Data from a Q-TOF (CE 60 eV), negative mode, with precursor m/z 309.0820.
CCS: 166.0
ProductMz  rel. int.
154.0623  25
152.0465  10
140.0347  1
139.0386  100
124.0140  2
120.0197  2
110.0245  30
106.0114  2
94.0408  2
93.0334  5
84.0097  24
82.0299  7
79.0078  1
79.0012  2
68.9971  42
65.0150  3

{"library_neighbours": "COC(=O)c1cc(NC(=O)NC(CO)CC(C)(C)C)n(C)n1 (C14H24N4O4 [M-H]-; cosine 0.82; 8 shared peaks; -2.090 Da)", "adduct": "[M-H]-", "candidate_formulas": "C10H13F3N4O4 (+1.2 ppm), C8H18N6O3S2 (+3.5 ppm), C9H19N4O4PS (+9.1 ppm); 58 CHNOPSFCl formulas within 10 ppm", "formula": "C10H13F3N4O4", "fragments": "154.0623 C6H8N3O2-, 152.0465 C6H6N3O2-, 110.0245 C5H4NO2-, 68.9971 C3HO2-", "smiles": "COC(=O)c1cc(NC(=O)NCC(O)C(F)(F)F)n(C)n1"}
